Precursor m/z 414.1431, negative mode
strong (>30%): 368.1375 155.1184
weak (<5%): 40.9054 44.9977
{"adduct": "[M+HCOO]-", "formula": "C17H24ClN3O4", "fragments": "368.1375 C17H23ClN3O4-, 155.1184 C8H15N2O-", "smiles": "COc1cc(NC(=O)N2CCCC(CNC(C)=O)C2)c(OC)cc1Cl", "instrument": "Orbitrap ID-X", "collision_energy": "20% (normalized)"}
